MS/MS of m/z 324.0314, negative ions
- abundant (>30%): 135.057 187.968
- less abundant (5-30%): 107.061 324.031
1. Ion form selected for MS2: [M-H]-
2. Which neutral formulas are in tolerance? C14H13Cl2N3O2 (+0.6 ppm), C12H11F4NO3S (-2.8 ppm), C11H14Cl2FN3O3 (-2.9 ppm), C10H6ClF2N9 (-4.9 ppm), C15H8ClN5O2 (+6.2 ppm); 90 CHNOPSFCl formulas within 10 ppm
3. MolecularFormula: C14H13Cl2N3O2
4. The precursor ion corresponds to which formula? C14H12Cl2N3O2-
5. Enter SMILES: O=C(NC1(c2ncc[nH]2)CCOC1)c1cccc(Cl)c1Cl
6. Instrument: Bruker timsTOF Pro 2
7. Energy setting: 20 eV
8. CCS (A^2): 169.7
